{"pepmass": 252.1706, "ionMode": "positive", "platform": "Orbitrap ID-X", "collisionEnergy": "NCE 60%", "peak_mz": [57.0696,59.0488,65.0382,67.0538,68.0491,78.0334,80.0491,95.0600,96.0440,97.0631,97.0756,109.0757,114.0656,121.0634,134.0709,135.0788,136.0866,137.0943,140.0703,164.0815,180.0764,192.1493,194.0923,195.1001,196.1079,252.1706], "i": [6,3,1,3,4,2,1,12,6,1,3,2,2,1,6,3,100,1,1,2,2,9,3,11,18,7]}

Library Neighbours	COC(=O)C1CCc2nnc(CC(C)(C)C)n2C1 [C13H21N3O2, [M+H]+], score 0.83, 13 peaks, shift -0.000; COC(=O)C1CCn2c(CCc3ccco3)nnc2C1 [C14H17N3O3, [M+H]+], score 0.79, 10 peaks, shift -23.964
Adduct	[M+H]+
Neutral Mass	251.1634
Candidate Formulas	C13H21N3O2 (-0.2 ppm), C8H22ClN7 (+3.2 ppm), C10H22FN3O3 (-4.8 ppm)
Formula	C13H21N3O2
Neutral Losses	C4H8 (butene) to 196.1079
Smiles	COC(=O)C1CCn2c(nnc2CC(C)(C)C)C1
